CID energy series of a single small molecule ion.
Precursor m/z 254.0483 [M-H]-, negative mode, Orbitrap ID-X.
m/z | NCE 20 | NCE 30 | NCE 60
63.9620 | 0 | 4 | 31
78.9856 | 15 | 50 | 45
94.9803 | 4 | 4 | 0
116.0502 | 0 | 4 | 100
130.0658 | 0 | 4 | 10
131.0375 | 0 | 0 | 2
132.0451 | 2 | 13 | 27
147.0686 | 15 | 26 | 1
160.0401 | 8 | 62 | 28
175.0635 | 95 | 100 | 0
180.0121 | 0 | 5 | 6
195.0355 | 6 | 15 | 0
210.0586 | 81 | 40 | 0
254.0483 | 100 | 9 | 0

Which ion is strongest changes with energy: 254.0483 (C11H12NO4S-) at the low end, 116.0502 (C8H6N-) at the high end.
FRAGMENTS: 210.0586 C10H12NO2S-, 195.0355 C9H9NO2S-, 175.0635 C10H9NO2-, 160.0401 C9H6NO2-, 147.0686 C9H9NO-, 132.0451 C8H6NO-, 130.0658 C9H8N-, 116.0502 C8H6N-
FORMULA: C11H13NO4S
SMILES: CC1Cc2cc(C(=O)O)ccc2N1S(C)(=O)=O
